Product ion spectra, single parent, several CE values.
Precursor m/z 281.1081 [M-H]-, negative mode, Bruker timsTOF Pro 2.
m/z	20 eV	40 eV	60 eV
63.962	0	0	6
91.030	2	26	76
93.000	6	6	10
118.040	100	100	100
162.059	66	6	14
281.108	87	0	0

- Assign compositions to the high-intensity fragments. 162.059 C6H12NO2S-, 118.040 C6H4N3-
- Which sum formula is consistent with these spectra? C12H18N4O2S
- Propose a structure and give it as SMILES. c1(C(NS(=O)(=O)CC)C(C)C)nnc2ccccn12
